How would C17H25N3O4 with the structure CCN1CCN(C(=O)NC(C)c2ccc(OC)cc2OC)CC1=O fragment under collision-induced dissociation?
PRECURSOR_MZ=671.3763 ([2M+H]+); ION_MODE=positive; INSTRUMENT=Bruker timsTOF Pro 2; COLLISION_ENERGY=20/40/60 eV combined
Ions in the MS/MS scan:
Peak       mz         Abundance  annotation
===========================================
1          165.0915   100        C10H13O2+
2          198.1249   72         C9H16N3O2+
3          127.0875   36         C6H11N2O+
4          170.1287   12         C8H16N3O+
5          129.1034   4          C6H13N2O+
6          125.0706   2          C6H9N2O+
CCS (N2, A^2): 248.2
